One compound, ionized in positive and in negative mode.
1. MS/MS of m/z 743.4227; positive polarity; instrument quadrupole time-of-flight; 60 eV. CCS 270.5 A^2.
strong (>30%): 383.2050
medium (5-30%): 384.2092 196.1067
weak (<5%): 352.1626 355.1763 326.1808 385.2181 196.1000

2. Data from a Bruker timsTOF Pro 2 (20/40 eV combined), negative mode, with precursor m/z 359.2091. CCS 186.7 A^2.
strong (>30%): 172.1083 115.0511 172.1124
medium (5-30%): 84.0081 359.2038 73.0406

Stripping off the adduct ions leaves 360.2167 from 743.4227 as [2M+Na]+; 360.2164 from 359.2091 as [M-H]-.
{"formula": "C19H28N4O3", "fragments": "from the [2M+Na]+ precursor, 383.2050 C19H28N4NaO3+; 352.1626 C18H23N3NaO3+; 196.1067 C7H15N3NaO2+", "smiles": "C1CCC1(CNC(=O)N1CCOC(CNC(=O)NC)C1)c1ccccc1"}
